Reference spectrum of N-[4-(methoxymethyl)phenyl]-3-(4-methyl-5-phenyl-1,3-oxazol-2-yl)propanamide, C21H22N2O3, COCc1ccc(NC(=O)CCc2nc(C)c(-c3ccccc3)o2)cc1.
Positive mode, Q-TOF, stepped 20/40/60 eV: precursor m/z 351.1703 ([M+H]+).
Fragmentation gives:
strong (>30%): 103.0549 172.0765 214.0877
medium (5-30%): 117.0706 333.1607 351.1707
weak (<5%): 77.0390 115.0548 144.0814 174.0922
